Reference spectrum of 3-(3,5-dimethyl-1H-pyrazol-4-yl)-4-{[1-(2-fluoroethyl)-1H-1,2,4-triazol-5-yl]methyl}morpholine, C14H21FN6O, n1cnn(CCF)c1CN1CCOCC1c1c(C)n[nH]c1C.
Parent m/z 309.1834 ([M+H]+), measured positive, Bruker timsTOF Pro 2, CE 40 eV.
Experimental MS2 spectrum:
|m/z|rel. int.|annotation|
|-----|-----|-----|
|109.077|100||
|150.103|59||
|123.093|45||
|194.130|44|C10H16N3O+|
|116.063|34|C4H7FN3+|
|171.105|20|C7H12FN4+|
|98.061|17|C5H8NO+|
|208.091|16||
Collision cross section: 167.1
